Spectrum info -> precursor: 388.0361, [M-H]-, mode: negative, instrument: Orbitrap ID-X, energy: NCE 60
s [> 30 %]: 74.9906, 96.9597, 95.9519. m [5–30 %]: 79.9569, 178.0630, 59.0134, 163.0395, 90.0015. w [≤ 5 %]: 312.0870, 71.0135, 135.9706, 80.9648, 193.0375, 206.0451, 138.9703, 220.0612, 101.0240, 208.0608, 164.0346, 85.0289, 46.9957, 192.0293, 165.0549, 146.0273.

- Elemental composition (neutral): C11H19NO10S2
- Suggested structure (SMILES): C=CC(O)CC(=NOS(=O)(=O)O)SC1OC(CO)C(O)C(O)C1O
- Substance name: Progoitrin
